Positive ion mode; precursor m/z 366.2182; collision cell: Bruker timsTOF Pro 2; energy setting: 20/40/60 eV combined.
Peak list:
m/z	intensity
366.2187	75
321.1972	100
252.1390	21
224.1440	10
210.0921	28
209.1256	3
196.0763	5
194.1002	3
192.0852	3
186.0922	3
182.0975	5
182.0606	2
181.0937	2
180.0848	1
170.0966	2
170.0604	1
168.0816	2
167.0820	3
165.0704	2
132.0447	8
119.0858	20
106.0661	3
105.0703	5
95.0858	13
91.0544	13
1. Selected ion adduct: [M+H]+
2. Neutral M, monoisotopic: 365.2103
3. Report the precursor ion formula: C22H28N3O2+
4. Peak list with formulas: 321.1972 C21H25N2O+, 252.1390 C17H18NO+, 224.1440 C16H18N+, 119.0858 C9H11+, 91.0544 C7H7+
5. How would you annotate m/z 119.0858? C9H11+
6. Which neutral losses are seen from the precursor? CH3NO (formamide (or NH3 + CO)) to 321.1972
7. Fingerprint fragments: 91.0544 = benzyl/tropylium
8. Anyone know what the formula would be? C22H27N3O2
9. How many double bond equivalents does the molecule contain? 11
10. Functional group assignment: amide; tertiary amine; benzene ring; pyrrolidine
11. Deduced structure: CC(C)(C(=O)Nc1cccc(CN2CCCC2C(N)=O)c1)c1ccccc1
